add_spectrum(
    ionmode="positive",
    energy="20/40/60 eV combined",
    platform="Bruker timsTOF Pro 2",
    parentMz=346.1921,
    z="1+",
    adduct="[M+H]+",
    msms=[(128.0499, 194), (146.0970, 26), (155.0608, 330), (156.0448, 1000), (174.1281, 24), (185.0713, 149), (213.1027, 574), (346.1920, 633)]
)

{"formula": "C22H23N3O", "smiles": "O=C(NCCCN1CCc2ccccc2C1)c1cccc2cccnc12"}
